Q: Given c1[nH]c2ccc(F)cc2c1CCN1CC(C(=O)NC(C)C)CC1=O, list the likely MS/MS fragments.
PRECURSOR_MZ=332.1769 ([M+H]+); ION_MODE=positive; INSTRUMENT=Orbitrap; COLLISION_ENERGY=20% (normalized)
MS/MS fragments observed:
[142.0860]=2.6;[162.0713]=100.0;[171.1130]=10.9;[183.1130]=3.9;[191.0981]=6.4;[202.1595]=2.6;[332.1784]=23.6
